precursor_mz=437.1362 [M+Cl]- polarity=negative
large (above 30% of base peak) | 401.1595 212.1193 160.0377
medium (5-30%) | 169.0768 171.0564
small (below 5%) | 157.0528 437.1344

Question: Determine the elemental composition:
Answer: C21H21F3N4O
Question: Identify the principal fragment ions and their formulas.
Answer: 401.1595 C21H20F3N4O-, 212.1193 C13H14N3-, 169.0768 C11H9N2-, 160.0377 C7H5F3N-
Question: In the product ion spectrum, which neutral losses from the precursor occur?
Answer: ClH (hydrogen chloride) to 401.1595
Question: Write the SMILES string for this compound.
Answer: O=C(CN1CCC(c2nc3ccccc3[nH]2)CC1)Nc1ccccc1C(F)(F)F
Question: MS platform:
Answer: Orbitrap ID-X
Question: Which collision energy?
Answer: NCE 15/20/60 merged
